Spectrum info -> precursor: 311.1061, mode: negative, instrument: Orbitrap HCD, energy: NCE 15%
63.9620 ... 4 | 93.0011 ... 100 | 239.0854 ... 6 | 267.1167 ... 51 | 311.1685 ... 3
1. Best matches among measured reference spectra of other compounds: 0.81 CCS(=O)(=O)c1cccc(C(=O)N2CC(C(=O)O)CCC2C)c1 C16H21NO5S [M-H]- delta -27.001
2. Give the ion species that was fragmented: [M-H]-
3. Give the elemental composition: C14H20N2O4S
4. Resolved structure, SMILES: CCS(=O)(=O)N1CCN(C(C(=O)O)c2ccccc2)CC1
